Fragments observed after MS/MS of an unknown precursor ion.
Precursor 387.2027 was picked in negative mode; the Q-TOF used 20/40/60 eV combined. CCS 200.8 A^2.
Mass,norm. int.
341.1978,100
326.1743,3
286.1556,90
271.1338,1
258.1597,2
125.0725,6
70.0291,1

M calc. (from [M+HCOO]-): 387.2027 - 44.9982 = 342.2045 Da
For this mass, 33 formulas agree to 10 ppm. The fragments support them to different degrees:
C14H26F4N4O +0.7 ppm, 100%
C19H26N4O2 -3.2 ppm, 100%
C15H22N10 +4.7 ppm, 100%
C12H26N10S -5.2 ppm, 100%
The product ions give C19H26N4O2 and C15H22N10 the same support; formula: C19H26N4O2 (-3.2 ppm, RDBE 9).
MS2 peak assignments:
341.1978 C19H25N4O2-, loss of formic acid from the adduct (CH2O2)
286.1556 C16H20N3O2-, loss of C4H7NO2
125.0725 C6H9N2O-, loss of C14H18N2O3
Substructures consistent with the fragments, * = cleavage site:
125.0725 *Nc1c(CC)noc1C
Everything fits CCc1noc(C)c1NC(=O)NC1CN(Cc2ccccc2)CC1C, a C19H26N4O2 molecule.
